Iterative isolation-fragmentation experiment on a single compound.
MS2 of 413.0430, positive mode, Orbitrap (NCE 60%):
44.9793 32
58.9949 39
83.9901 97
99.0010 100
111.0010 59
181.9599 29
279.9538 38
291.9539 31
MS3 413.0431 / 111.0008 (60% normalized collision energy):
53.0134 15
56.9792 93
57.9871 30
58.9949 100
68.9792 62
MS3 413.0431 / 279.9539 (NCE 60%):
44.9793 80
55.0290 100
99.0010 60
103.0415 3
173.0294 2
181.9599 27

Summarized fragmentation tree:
C19H18BrN4S+, minus C9H11N gives C10H7BrN3S+
ADDUCT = [M+H]+
FORMULA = C19H17BrN4S
SMILES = Brc1ccc(-c2nnc3sc(CNCCc4ccccc4)cn23)cc1
